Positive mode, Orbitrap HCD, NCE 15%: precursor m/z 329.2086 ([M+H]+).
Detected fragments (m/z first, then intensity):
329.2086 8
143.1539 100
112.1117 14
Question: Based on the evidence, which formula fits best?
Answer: C17H24N6O
Question: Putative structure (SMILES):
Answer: CC1CN(C)CCC1N(C)C(=O)Nc1cnn(-c2ccccc2)n1
